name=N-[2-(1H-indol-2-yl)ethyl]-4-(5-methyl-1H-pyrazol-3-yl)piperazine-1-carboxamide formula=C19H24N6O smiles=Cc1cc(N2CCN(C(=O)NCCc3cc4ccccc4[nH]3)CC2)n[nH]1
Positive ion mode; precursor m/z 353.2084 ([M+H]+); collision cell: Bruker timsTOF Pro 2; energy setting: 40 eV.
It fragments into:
117.070 6
124.087 37 C6H10N3+
127.055 3 C10H7+
132.080 2 C9H10N+
143.073 5 C10H9N+
144.081 100 C10H10N+
150.103 4 C8H12N3+
159.092 2 C10H11N2+
165.114 6 C8H13N4+
167.130 98 C8H15N4+
187.087 9 C11H11N2O+
193.108 13 C9H13N4O+
